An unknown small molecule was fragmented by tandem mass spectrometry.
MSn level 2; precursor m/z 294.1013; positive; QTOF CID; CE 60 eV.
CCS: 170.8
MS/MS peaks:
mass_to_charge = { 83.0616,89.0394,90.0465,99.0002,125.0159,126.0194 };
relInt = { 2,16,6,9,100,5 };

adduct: [M+H]+
neutral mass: 293.0931
precursor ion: C14H17ClN3O2+
fragments: 125.0159 C7H6Cl+; 89.0394 C7H5+
diagnostic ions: 125.0159 = chlorobenzyl
formula: C14H16ClN3O2
rdbe: 8
groups: amide, methoxy, benzene ring, pyrazole, aryl chloride
smiles: COCCn1cc(NC(=O)Cc2ccccc2Cl)cn1
